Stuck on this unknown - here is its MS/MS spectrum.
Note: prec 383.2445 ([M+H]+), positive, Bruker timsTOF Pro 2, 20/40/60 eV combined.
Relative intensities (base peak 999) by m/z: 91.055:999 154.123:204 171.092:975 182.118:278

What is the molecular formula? C22H30N4O2
Annotated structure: CN(Cc1cnn(Cc2ccccc2)c1)C(=O)C1CCCN1C(=O)C(C)(C)C
